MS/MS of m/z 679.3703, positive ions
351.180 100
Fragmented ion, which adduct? [2M+Na]+. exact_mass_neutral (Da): 328.1899. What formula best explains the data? C18H24N4O2. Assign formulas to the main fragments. 351.180 C18H24N4NaO2+. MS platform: Bruker timsTOF Pro 2. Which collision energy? 40 eV. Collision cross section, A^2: 243.4.
